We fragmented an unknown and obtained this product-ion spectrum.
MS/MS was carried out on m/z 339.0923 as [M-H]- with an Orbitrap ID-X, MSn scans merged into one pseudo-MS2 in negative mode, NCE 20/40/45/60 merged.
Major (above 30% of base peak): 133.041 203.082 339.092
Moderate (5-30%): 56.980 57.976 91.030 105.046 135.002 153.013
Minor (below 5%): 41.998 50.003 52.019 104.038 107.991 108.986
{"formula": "C17H16N4O2S", "smiles": "CCCC(=O)Nc1ccc(NC(=O)c2ccc3nsnc3c2)cc1"}
